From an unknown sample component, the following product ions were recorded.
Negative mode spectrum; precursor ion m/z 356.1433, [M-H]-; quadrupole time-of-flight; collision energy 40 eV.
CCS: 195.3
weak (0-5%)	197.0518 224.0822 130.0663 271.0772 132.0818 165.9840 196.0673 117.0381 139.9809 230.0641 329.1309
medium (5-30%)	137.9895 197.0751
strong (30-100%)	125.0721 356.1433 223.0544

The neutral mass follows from [M-H]- as 356.1433 + 1.0073 = 357.1506 Da.
10 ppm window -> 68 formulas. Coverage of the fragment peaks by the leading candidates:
C9H21F2N9O2S -0.3 ppm, 96%
C19H23N3O2S -1.5 ppm, 98%
C12H20FN9OS +2.9 ppm, 94%
Result: C19H23N3O2S (-1.5 ppm, RDBE 10). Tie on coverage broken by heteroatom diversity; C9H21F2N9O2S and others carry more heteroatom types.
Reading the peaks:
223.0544 C10H11N2O2S-, loss of C9H11N
197.0751 C9H13N2OS-, loss of C10H9NO
137.9895 C5H2N2OS-, loss of C14H20NO
130.0663 C9H8N-, loss of C10H14N2O2S
Bond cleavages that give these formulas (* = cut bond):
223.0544 *C(=O)Cc1csc(NC(=O)C(C)(C)C)n1
197.0751 *Cc1csc(NC(=O)C(C)(C)C)n1
130.0663 *N1CCc2c(C)cccc21
So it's Cc1cccc2c1CCN2C(=O)Cc1csc(NC(=O)C(C)(C)C)n1, which fits C19H23N3O2S.
